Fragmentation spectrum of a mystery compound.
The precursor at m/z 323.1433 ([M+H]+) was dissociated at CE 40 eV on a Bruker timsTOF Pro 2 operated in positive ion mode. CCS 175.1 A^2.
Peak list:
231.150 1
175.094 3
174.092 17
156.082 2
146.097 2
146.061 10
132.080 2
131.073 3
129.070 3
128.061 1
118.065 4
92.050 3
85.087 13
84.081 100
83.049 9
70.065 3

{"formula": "C16H22N2O3S", "name": "N-[3-(piperidine-1-sulfonyl)phenyl]cyclobutanecarboxamide", "smiles": "O=C(Nc1cccc(S(=O)(=O)N2CCCCC2)c1)C1CCC1"}
